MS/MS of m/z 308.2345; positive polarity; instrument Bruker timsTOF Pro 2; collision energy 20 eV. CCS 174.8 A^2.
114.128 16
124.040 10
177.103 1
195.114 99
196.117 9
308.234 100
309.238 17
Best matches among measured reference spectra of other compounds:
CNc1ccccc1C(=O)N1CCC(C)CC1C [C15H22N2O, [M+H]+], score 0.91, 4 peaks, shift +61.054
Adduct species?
[M+H]+
Chemical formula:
C17H29N3O2
Major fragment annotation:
195.114 C10H15N2O2+, 124.040 C6H6NO2+, 114.128 C7H16N+
Which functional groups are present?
amide, tertiary amine, piperidine
Structure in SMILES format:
C(C)(C)(CNC(=O)c1ncoc1CC)N1CCCC(CC)C1
